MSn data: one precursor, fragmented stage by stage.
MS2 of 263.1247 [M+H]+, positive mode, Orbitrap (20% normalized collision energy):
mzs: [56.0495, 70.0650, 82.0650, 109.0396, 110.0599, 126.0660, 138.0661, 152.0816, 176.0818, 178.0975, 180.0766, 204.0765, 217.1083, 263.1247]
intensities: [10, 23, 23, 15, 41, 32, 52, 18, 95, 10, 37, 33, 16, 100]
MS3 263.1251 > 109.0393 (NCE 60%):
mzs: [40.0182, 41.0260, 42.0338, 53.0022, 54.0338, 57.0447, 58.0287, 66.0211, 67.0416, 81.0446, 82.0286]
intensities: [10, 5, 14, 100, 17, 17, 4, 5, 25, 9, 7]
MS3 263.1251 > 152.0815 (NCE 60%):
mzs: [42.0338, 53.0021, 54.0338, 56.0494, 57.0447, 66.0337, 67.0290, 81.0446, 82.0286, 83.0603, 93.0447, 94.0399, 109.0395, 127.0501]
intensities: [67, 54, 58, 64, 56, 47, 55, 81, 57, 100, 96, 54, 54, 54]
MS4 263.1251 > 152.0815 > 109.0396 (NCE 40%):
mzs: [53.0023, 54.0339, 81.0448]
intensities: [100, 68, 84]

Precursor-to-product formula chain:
C11H15N6O2+ -(C6H10N4O)-> C5H5N2O+
C11H15N6O2+ -(C4H5N3O)-> C7H10N3O+ -(C2H5N)-> C5H5N2O+
Chemical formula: C11H14N6O2. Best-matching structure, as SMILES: COc1ccnc(N2CC(O)(c3cnnn3C)C2)n1.
